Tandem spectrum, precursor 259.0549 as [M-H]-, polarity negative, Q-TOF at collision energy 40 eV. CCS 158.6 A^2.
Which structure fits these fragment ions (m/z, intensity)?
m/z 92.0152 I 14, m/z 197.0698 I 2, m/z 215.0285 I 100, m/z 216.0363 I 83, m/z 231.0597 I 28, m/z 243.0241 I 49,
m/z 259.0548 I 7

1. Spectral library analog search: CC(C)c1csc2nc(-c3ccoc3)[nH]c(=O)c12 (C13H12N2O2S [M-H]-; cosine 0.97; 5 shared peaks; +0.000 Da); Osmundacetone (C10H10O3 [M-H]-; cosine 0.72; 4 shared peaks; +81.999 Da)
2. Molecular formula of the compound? C13H12N2O2S
3. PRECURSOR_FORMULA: C13H11N2O2S-
4. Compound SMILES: CCc1c(C)sc2nc(-c3ccoc3)[nH]c(=O)c12
